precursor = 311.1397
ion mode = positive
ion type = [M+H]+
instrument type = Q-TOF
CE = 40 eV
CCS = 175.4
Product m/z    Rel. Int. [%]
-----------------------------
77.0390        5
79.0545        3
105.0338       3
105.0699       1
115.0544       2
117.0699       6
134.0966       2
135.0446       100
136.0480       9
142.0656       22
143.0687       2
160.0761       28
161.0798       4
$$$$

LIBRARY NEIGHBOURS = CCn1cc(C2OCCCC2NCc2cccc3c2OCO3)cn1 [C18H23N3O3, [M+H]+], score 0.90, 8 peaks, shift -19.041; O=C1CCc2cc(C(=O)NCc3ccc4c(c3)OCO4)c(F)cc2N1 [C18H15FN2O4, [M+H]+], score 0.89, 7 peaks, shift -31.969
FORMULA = C18H18N2O3
FRAGMENTS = 160.0761 C10H10NO+; 142.0656 C10H8N+; 135.0446 C8H7O2+; 117.0699 C9H9+; 77.0390 C6H5+
SMILES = C(NC(=O)N1CCc2ccccc2C1)c1ccc2c(c1)OCO2
